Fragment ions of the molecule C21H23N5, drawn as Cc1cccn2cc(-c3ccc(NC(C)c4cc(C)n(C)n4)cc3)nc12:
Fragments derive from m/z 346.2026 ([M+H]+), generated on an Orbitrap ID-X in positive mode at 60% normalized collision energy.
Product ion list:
42.0337 5 C2H4N+
67.0413 5
82.0647 6
106.0647 12 C7H8N+
123.0913 100 C7H11N2+
195.0918 5 C13H11N2+
196.0991 77 C13H12N2+
197.1077 3 C13H13N2+
208.0990 9 C14H12N2+
222.1025 15 C14H12N3+
223.1102 97 C14H13N3+
224.1181 22 C14H14N3+
